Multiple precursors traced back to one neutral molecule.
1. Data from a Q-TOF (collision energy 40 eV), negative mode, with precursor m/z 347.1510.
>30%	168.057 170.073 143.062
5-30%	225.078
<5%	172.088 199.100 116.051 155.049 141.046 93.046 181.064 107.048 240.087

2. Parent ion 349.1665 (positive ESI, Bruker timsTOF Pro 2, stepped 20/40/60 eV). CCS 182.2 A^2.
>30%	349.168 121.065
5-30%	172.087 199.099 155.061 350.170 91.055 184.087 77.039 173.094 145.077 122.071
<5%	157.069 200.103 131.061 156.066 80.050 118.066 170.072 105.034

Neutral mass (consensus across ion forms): 348.1583 from 347.1510 as [M-H]-, 348.1592 from 349.1665 as [M+H]+
Suggest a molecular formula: C20H20N4O2. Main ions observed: from the [M+H]+ precursor, 199.099 C11H11N4+, 172.087 C10H10N3+, 155.061 C10H7N2+, 121.065 C8H9O+, 91.055 C7H7+. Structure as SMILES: c1ccncc1C1c2[nH]cnc2CCN1C(=O)C(OC)c1ccccc1. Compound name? (2R)-2-methoxy-2-phenyl-1-[4-(pyridin-3-yl)-3H,4H,5H,6H,7H-imidazo[4,5-c]pyridin-5-yl]ethan-1-one.
